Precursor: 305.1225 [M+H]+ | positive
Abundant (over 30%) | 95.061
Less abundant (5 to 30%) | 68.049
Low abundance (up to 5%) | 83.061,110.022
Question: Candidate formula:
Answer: C12H15F3N4O2
Question: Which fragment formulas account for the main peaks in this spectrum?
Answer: 95.061 C5H7N2+, 83.061 C4H7N2+, 68.049 C4H6N+
Question: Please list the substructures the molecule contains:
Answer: amide, lactam, imidazole, trifluoromethyl
Question: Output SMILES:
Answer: Cn1cnc(CNC(=O)C2CC(=O)N(CC(F)(F)F)C2)c1
Question: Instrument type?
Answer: Bruker timsTOF Pro 2
Question: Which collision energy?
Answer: 60 eV
Question: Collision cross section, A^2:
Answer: 161.3
